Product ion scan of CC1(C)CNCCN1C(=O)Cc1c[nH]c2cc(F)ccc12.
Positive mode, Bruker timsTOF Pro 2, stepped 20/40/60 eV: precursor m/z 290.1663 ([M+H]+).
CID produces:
Ion m/z: 148.0566,219.0934,290.1668,273.1405,101.0391,128.0503,115.1238,176.0517,126.0920,146.0405
rel_int: 100,60,38,26,7,7,5,4,3,3
CCS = 166.1
